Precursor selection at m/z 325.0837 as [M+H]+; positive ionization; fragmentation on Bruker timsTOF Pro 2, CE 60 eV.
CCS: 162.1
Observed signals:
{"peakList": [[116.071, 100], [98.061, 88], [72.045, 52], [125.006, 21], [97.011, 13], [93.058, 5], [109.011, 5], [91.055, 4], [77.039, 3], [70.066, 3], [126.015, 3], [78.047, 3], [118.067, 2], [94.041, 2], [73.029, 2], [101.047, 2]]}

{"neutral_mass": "324.0755", "precursor_ion": "C12H16F3N2O3S+", "fragments": "125.006 C6H5OS+, 116.071 C5H10NO2+, 98.061 C5H8NO+, 72.045 C3H6NO+, 70.066 C4H8N+", "formula": "C12H15F3N2O3S", "rdbe": "5", "groups": "amide; alcohol; benzene ring; trifluoromethyl", "smiles": "c1cccc(S(=O)(=NCCNC(=O)C(C)O)C(F)(F)F)c1"}
